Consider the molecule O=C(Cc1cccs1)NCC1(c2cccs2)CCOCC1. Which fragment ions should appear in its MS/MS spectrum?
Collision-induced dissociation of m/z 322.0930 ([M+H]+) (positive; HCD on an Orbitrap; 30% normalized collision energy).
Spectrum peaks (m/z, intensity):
+++ (>30%):
97.011 [C5H5S+],97.065 [C6H9O+],125.005 [C6H5OS+],126.037 [C6H8NS+],135.026 [C8H7S+],137.042 [C8H9S+],142.032 [C6H8NOS+],163.058 [C10H11S+]
